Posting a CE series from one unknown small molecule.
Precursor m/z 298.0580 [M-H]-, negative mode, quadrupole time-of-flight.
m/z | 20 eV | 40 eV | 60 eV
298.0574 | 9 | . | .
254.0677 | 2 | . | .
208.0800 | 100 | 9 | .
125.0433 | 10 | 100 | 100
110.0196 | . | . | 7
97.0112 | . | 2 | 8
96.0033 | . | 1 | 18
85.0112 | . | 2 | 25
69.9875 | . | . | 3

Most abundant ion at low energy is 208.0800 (C11H14NOS-); at high energy it is 125.0433 (C7H9S-).
Question: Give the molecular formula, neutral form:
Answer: C13H17NO3S2
Question: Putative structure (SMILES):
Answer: CCc1cc(C(=O)NC2(C(=O)O)CCSC2)sc1C
